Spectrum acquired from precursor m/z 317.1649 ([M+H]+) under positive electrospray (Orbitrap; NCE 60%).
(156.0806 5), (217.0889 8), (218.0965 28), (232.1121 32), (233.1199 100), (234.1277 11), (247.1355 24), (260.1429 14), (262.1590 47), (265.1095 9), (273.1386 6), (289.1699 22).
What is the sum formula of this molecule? C21H20N2O. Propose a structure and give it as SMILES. Cc1ccc(-c2cc(C(=O)NC3CC3)c3ccccc3n2)c(C)c1.
